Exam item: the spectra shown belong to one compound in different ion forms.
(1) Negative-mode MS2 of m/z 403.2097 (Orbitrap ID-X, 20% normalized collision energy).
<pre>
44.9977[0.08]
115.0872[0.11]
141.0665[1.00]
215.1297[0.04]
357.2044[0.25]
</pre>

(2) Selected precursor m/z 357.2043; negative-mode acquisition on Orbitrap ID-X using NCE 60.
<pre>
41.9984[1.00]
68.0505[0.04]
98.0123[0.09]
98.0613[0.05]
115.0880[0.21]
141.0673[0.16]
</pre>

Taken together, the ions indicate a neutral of 358.2115 from 403.2097 as [M+HCOO]-; 358.2116 from 357.2043 as [M-H]-.
- Composition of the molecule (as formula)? C18H26N6O2
- What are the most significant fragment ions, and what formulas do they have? from the [M+HCOO]- precursor, 357.2044 C18H25N6O2-, 215.1297 C12H15N4-, 141.0665 C6H9N2O2-, 115.0872 C5H11N2O-
- Suggested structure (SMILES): CCCc1c(NC(=O)NC(CCC)C(N)=O)cnn1-c1cc(C)ccn1
